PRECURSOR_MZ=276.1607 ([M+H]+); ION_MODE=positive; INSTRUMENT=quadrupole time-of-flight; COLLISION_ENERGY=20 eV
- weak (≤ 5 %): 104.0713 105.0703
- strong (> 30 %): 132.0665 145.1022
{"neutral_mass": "275.1521", "candidate_formulas": "C14H18FN5 (-4.4 ppm), C16H21NO3 (+4.7 ppm), C11H21F4NO2 (+9.4 ppm); 10 CHNOPSFCl formulas within 10 ppm", "formula": "C16H21NO3", "fragments": "145.1022 C11H13+; 132.0665 C5H10NO3+", "groups": "amide, alcohol, benzene ring", "name": "3-hydroxy-N-[(1R)-7-methyl-1,2,3,4-tetrahydronaphthalen-1-yl]oxolane-3-carboxamide", "smiles": "Cc1ccc2c(c1)C(NC(=O)C1(O)CCOC1)CCC2"}
